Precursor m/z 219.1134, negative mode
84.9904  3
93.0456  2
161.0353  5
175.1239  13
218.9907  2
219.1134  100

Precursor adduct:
[M-H]-
Formulas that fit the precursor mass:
C7H17ClN6 (+1.6 ppm), C12H16N2O2 (-2.3 ppm)
Give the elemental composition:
C12H16N2O2
Determine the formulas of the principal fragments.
175.1239 C11H15N2-, 161.0353 C8H5N2O2-
Determine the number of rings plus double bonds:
6
Canonical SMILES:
C1CC(C)CN(c2cc(C(=O)O)ccn2)C1
Which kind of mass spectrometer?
Orbitrap ID-X, MSn scans merged into one pseudo-MS2
Collision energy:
stepped or merged NCE 20/30/40/60
